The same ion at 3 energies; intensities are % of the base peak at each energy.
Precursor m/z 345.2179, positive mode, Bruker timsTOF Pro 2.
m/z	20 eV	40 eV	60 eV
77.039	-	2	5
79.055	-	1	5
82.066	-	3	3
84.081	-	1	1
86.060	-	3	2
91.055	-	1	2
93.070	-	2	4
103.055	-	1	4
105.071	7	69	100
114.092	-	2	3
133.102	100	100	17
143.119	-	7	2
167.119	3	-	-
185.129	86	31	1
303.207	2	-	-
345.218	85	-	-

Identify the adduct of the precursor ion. [M+H]+
Main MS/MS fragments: 185.129 C9H17N2O2+; 133.102 C10H13+
Best-fit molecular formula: C20H28N2O3
Structural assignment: C1CN(C(C)=O)C2CN(C(=O)C(C)(C)c3ccccc3C)CCC2O1
